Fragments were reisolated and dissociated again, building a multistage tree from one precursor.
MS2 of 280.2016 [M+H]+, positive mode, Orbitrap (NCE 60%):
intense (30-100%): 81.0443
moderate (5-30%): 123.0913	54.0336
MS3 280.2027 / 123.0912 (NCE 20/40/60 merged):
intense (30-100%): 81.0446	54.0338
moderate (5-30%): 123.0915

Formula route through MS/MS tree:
C15H26N3O2+, minus C8H15NO2 gives C7H11N2+
1. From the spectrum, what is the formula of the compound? C15H25N3O2
2. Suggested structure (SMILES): C(CC(=O)O)C1CCCN(Cc2cnn(C(C)C)c2)C1
